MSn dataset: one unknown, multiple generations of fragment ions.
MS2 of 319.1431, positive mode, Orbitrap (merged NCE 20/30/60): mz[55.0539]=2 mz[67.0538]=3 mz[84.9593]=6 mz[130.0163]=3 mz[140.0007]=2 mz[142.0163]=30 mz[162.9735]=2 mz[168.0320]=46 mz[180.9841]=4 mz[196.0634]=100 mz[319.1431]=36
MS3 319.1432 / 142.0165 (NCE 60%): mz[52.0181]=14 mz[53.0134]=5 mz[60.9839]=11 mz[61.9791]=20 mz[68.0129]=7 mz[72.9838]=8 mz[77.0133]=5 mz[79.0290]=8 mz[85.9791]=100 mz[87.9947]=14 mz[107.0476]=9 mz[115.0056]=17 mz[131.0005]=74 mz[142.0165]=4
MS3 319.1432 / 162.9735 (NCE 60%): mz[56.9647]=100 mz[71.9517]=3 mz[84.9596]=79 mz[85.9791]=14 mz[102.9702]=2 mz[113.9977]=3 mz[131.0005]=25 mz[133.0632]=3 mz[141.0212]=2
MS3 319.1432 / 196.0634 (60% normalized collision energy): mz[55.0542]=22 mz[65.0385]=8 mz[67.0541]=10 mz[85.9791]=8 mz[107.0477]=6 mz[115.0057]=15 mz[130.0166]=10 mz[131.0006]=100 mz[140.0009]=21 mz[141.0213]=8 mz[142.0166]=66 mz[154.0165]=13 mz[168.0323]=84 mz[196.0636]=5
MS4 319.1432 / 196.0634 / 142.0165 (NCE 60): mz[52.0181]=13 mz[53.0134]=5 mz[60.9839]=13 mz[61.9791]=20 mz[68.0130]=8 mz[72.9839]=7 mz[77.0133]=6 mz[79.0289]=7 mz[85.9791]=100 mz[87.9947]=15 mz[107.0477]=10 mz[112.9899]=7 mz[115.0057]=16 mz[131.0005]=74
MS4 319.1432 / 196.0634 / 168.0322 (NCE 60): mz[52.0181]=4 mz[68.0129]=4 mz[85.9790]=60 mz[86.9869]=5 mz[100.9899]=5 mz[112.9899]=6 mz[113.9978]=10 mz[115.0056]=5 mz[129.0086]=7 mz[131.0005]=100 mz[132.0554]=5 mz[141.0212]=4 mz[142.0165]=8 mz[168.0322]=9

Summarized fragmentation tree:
C15H20ClN6+, minus C10H15N3 gives C5H5ClN3+
C15H20ClN6+, minus C6H9N3 gives C9H11ClN3+, minus C4H6 gives C5H5ClN3+
C15H20ClN6+, minus C6H9N3 gives C9H11ClN3+, minus C2H4 gives C7H7ClN3+
{"adduct": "[M+H]+", "formula": "C15H19ClN6", "smiles": "c1(C)cnc(N(C)C2CCCN(c3ncc(Cl)cn3)C2)nc1"}
